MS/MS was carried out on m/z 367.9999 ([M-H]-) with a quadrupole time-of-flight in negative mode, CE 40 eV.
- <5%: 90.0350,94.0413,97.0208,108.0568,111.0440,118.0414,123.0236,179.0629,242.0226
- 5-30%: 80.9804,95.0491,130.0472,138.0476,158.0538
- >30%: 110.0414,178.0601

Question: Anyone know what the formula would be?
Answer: C11H10F3N3O4S2
Question: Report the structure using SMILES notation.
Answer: Cc1cc(NS(=O)(=O)c2cc(C(=O)O)cs2)nn1CC(F)(F)F
